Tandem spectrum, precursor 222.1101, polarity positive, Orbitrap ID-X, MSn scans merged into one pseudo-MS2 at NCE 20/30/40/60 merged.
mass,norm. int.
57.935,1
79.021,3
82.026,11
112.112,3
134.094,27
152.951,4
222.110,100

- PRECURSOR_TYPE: [M+Na]+
- Precursor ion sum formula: C10H17NNaO3+
- Going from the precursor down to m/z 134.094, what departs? C3H4O3
- Neutral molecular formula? C10H17NO3
- Can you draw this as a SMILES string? CC(=O)NC1(C(=O)O)CCC(C)CC1
